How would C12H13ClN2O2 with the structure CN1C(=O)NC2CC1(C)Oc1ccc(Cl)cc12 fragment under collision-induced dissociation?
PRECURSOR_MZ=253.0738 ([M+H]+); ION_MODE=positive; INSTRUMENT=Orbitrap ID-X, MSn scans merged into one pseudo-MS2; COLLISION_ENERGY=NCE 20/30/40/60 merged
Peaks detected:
strong (>30%): 115.0541 [C9H7+] 179.0258 [C10H8ClO+]
medium (5-30%): 116.0619 [C9H8+] 144.0569 253.0739 [C12H14ClN2O2+]
weak (<5%): 89.0385 [C7H5+] 125.0152 [C7H6Cl+]
